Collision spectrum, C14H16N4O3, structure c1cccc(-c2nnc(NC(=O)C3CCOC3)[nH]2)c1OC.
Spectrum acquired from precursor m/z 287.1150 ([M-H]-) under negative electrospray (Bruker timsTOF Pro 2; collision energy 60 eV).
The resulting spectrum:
118.0303 100%
139.0516 4%
145.0410 5%
158.0364 6%
174.0550 36%
200.0350 5%
201.0424 38%
